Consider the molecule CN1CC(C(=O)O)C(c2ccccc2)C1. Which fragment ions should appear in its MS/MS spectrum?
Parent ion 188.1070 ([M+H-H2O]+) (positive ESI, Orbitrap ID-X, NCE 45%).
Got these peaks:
s, > 30 %: 117.0695, 145.0644. m, 5–30 %: 44.0493, 115.0538, 127.0539, 129.0695. w, ≤ 5 %: 91.0539, 128.0617, 188.1069.
